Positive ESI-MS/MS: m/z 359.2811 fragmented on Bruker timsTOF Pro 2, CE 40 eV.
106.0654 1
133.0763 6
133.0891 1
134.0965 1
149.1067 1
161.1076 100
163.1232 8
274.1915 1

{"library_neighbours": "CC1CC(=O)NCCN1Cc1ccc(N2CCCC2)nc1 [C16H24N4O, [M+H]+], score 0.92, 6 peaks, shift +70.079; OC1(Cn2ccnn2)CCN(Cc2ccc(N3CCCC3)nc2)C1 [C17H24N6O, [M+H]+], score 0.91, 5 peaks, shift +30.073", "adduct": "[M+H]+", "candidate_formulas": "C21H34N4O (+1.6 ppm), C19H39N2O2P (-3.0 ppm), C20H38O5 (+5.3 ppm), C21H39FOS (+9.1 ppm); 11 CHNOPSFCl formulas within 10 ppm", "formula": "C21H34N4O", "groups": "alcohol; secondary amine; tertiary amine; pyridine; pyrrolidine", "smiles": "CC(C)C1N(C)CC12CC(O)C(NCc1ccc(N3CCCC3)nc1)C2"}
